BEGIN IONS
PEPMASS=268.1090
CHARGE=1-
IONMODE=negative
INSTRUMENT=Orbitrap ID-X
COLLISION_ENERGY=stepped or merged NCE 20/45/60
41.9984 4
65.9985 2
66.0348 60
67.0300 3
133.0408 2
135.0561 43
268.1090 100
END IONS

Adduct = [M-H]-
Formula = C15H15N3O2
Smiles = O=C(NCc1ccccc1)c1cc(=O)[nH]c(C2CC2)n1
